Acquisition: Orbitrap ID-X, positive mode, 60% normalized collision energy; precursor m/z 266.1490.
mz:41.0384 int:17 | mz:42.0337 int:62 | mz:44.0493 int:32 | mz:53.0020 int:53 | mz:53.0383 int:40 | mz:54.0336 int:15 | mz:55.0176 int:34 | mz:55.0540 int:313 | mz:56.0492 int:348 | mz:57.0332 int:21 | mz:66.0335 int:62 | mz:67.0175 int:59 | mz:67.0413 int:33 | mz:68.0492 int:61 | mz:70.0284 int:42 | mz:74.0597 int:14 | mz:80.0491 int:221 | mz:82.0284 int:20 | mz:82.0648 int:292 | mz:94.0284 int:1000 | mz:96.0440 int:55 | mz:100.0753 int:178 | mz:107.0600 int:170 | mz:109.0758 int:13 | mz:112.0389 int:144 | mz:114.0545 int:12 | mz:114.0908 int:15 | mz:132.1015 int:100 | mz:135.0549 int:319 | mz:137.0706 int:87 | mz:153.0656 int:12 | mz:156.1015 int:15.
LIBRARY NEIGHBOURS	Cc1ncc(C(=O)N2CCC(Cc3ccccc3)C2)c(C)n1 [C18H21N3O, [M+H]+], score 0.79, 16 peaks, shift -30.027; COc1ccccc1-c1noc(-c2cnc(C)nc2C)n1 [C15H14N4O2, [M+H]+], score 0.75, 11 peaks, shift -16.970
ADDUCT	[M+H]+
NEUTRAL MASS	265.1426
FORMULA	C13H19N3O3
FRAGMENTS	135.0549 C7H7N2O+; 94.0284 C5H4NO+; 82.0648 C5H8N+; 56.0492 C3H6N+; 55.0540 C4H7+
SMILES	COC1CC(CO)N(C(=O)c2cnc(C)nc2C)C1
